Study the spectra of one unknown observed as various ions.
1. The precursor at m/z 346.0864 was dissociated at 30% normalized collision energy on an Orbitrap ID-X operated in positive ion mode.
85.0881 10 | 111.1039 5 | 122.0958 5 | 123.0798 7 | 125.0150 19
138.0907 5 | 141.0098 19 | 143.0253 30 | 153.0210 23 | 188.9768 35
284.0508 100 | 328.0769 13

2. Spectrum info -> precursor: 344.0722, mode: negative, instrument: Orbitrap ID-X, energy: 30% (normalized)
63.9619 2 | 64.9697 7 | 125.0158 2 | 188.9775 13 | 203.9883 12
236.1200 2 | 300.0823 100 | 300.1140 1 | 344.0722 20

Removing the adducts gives 345.0791 from 346.0864 as [M+H]+; 345.0795 from 344.0722 as [M-H]-.
Which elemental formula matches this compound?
C15H20ClNO4S
Identify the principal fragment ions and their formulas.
from the [M-H]- precursor, 300.0823 C14H19ClNO2S-; 203.9883 C7H7ClNO2S-; 188.9775 C7H6ClO2S-; 64.9697 HO2S-
Structure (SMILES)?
Cc1ccc(Cl)cc1S(=O)(=O)N1CCCC(CCC(=O)O)C1
